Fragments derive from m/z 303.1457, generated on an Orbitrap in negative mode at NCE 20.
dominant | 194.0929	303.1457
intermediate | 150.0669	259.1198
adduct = [M-H]-
candidate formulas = C13H22F2N4S (-1.1 ppm), C15H20N4O3 (-1.9 ppm), C10H20F4N4O2 (+2.4 ppm); 12 CHNOPSFCl formulas within 5 ppm
formula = C15H20N4O3
rdbe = 8
smiles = Cc1noc(C)c1CNC(=O)c1n[nH]c2c1CC(C)OC2C
